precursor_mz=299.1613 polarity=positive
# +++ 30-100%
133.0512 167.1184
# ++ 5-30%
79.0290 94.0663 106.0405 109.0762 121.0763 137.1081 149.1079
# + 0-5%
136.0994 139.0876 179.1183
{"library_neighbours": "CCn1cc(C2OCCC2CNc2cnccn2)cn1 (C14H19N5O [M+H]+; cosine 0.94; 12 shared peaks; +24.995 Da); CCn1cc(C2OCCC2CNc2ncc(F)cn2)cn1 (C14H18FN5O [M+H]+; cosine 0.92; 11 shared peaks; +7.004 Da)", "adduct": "[M+H]+", "neutral_mass": "298.1542", "candidate_formulas": "C15H18N6O (-0.6 ppm), C7H20ClFN10 (-1.6 ppm), C17H24F2S (-8.9 ppm); 27 CHNOPSFCl formulas within 10 ppm", "formula": "C15H18N6O", "groups": "nitrile, pyrazole", "smiles": "CCn1cc(C2OCCC2CNc2nccnc2C#N)cn1", "instrument": "Bruker timsTOF Pro 2", "collision_energy": "40 eV", "ccs": "168.2"}
